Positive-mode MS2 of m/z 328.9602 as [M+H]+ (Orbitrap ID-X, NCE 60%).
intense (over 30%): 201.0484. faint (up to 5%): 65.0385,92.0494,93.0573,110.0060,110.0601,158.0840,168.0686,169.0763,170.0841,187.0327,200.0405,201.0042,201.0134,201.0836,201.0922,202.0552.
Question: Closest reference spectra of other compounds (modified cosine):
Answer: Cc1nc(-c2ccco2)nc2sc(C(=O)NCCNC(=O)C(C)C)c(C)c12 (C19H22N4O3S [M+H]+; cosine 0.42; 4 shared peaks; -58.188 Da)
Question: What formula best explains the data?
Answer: C11H9IN2S
Question: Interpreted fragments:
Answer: 201.0484 C11H9N2S+
Question: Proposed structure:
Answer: Cc1ccc(Sc2ncccc2I)nc1
Question: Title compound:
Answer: 3-iodo-2-pyridinyl 5-methyl-2-pyridinyl sulfide
